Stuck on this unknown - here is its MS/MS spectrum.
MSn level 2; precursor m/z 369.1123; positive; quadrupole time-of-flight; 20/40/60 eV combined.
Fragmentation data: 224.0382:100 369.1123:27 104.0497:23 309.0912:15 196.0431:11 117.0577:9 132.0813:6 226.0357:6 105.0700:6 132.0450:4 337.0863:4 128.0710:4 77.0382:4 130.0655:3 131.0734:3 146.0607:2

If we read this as [M+H]+, the neutral should be 369.1123 - 1.0073 = 368.1050 Da.
Taking C16H20N2O6S from the 135 candidates at 10 ppm (+2.2 ppm error, RDBE 8).
Fragment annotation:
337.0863 C15H17N2O5S+, loss of methanol (CH4O)
309.0912 C14H17N2O4S+, loss of C2H4O2
224.0382 C10H10NO3S+, loss of C6H11NO3
196.0431 C9H10NO2S+, loss of C7H11NO4
132.0813 C9H10N+, loss of C7H11NO6S
132.0450 C8H6NO+, loss of C8H15NO5S
128.0710 C6H10NO2+, loss of C10H11NO4S
117.0577 C8H7N+, loss of C8H14NO6S
104.0497 C7H6N+, loss of C9H15NO6S
We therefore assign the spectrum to COC(=O)C1CC(O)CN1C(=O)c1cccc(N2CCCS2(=O)=O)c1, a compound of formula C16H20N2O6S.
